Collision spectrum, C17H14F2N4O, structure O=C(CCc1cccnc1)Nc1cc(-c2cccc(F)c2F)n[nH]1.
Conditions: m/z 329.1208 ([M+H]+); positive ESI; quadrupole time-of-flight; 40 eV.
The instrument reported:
pk 78.034 53 = C5H4N+; pk 92.049 249 = C6H6N+; pk 106.065 538 = C7H8N+; pk 116.050 104 = C8H6N+; pk 117.058 232; pk 131.061 52; pk 134.060 694 = C8H8NO+; pk 154.046 65; pk 179.042 51 = C9H5F2N2+; pk 195.061 202; pk 196.069 1000 = C9H8F2N3+; pk 311.110 227 = C17H13F2N4+
